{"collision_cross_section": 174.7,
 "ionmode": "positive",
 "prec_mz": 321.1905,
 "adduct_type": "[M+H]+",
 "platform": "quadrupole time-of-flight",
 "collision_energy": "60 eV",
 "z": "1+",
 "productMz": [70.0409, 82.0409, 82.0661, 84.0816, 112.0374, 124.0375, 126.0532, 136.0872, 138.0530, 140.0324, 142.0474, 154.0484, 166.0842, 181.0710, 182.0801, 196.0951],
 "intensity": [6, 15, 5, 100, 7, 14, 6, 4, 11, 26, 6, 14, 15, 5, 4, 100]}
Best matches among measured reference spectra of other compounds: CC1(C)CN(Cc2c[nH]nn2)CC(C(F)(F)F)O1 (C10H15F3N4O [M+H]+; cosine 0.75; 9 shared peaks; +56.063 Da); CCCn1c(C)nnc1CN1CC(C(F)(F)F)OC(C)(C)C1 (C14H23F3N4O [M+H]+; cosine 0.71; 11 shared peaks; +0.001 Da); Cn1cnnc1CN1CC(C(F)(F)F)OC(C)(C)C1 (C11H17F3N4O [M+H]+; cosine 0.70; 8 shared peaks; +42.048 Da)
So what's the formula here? C14H23F3N4O
What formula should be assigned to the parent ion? C14H24F3N4O+
Fragment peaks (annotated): 196.0951 C8H13F3NO+; 166.0842 C7H11F3N+; 154.0484 C5H7F3NO+; 140.0324 C4H5F3NO+; 138.0530 C5H7F3N+; 124.0375 C4H5F3N+; 112.0374 C3H5F3N+; 84.0816 C5H10N+
Assigned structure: CC(C)(C)n1ncnc1CN1CC(C(F)(F)F)OC(C)(C)C1
Which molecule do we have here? 4-[(1-tert-butyl-1H-1,2,4-triazol-5-yl)methyl]-2,2-dimethyl-6-(trifluoromethyl)morpholine
